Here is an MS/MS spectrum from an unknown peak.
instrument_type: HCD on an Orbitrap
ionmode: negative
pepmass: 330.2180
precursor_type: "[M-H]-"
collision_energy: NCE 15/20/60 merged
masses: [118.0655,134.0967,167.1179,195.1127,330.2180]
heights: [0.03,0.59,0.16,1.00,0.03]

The [M-H]- assignment implies a neutral mass of 330.2180 + 1.0073 = 331.2253 Da.
6 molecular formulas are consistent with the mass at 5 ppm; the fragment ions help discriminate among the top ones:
C9H27F2N9O2 -0.9 ppm, 56%
C19H29N3O2 -2.1 ppm, 100%
C12H26FN9O +2.5 ppm, 44%
Formula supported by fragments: C19H29N3O2, -2.1 ppm, RDBE 7.
Breaking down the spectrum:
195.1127 C10H15N2O2-, loss of C9H13N
167.1179 C9H15N2O-, loss of C10H13NO
134.0967 C9H12N-, loss of C10H16N2O2
Pieces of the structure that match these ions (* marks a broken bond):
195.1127 *C(=O)CCC(=O)NCCN1CCCC1
167.1179 *CCC(=O)NCCN1CCCC1
134.0967 *Nc1ccc(C(C)C)cc1
Output: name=N~1~-(4-isopropylphenyl)-N~4~-[2-(1-pyrrolidinyl)ethyl]succinamide; formula=C19H29N3O2; smiles=CC(C)c1ccc(NC(=O)CCC(=O)NCCN2CCCC2)cc1
